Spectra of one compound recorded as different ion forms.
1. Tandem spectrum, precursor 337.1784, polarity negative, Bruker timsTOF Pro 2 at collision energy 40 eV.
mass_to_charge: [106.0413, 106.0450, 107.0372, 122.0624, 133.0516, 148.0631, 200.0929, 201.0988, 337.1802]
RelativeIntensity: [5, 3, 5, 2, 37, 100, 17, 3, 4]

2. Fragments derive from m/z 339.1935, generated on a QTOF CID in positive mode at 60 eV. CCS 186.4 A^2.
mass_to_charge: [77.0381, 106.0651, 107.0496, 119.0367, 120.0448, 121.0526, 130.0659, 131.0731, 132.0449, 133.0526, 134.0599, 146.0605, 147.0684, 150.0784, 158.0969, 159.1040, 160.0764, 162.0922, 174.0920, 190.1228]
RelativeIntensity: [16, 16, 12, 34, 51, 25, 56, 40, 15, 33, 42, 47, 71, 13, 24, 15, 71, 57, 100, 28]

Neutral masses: 338.1857 from 337.1784 as [M-H]-, 338.1862 from 339.1935 as [M+H]+.
Question: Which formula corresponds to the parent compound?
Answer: C18H22N6O
Question: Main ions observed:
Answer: from the [M-H]- precursor, 200.0929 C10H10N5-; 148.0631 C6H6N5-; 133.0516 C6H5N4-
Question: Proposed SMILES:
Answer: N1(c2ccccc2OC)CCCC(Nc2ccc3nnc(C)n3n2)C1
